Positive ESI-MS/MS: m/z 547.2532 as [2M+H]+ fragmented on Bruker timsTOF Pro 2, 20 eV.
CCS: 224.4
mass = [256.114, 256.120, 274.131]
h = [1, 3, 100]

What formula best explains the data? C13H15N5O2
Structural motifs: amide, lactam, pyridine, imidazole
Annotation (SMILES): CC1NC(=O)CCC1NC(=O)c1ccc2nc[nH]c2n1
What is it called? N-(2-methyl-6-oxopiperidin-3-yl)-3H-imidazo[4,5-b]pyridine-5-carboxamide
